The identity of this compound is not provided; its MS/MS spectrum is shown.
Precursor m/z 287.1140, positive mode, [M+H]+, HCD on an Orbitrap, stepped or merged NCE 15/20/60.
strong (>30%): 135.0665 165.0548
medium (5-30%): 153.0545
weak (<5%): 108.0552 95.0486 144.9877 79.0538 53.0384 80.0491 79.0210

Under [M+H]+, neutral M equals 287.1140 - 1.0073 = 286.1067 Da.
Mass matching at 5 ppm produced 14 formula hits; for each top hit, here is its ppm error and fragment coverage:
C14H14N4O3 +0.5 ppm, 97%
C12H16F2N4S +1.2 ppm, 95%
C11H15FN4O4 -3.5 ppm, 97%
Result: C14H14N4O3 (+0.5 ppm, RDBE 10). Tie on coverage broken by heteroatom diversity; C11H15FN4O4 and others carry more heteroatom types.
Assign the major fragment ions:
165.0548 C9H9O3+, loss of C5H6N4
153.0545 C8H9O3+, loss of C6H6N4
135.0665 C6H7N4+, loss of C8H8O3
108.0552 C5H6N3+, loss of C9H9NO3
95.0486 C6H7O+, loss of C8H8N4O2
Bond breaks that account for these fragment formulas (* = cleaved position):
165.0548 *Cc1cc2c(cc1OC)OCO2
153.0545 *c1cc2c(cc1OC)OCO2
135.0665 *CNc1n[nH]c(C)c1C#N
108.0552 *c1n[nH]c(C)c1C#N
Candidate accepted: COc1cc2c(cc1CNc1n[nH]c(C)c1C#N)OCO2, C14H14N4O3.
